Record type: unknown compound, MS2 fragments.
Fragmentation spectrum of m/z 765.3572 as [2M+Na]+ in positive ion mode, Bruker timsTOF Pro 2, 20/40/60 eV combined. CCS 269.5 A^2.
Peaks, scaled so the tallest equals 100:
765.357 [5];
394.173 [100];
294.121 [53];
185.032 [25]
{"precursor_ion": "C40H50N6NaO8+", "formula": "C20H25N3O4", "groups": "ester; carbamate; pyridine; pyrrolidine; imidazole", "smiles": "CC(C)(C)OC(=O)N1CC2CCC(OC(=O)c3cn4ccccc4n3)C2C1", "name": "tert-butyl 4-{imidazo[1,2-a]pyridine-2-carbonyloxy}-octahydrocyclopenta[c]pyrrole-2-carboxylate"}
